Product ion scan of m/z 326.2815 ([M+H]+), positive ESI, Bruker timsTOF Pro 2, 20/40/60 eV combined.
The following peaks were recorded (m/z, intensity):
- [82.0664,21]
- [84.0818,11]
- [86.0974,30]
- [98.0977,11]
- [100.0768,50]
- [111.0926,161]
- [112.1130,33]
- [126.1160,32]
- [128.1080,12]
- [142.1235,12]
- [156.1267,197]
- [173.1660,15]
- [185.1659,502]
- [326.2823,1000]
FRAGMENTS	185.1659 C10H21N2O+, 156.1267 C8H16N2O+, 112.1130 C7H14N+, 111.0926 C6H11N2+, 100.0768 C5H10NO+
FORMULA	C18H35N3O2
RDBE	3
SMILES	CCC1CN(CCC(=O)NC2CCCCC2)CCN1CC(C)O
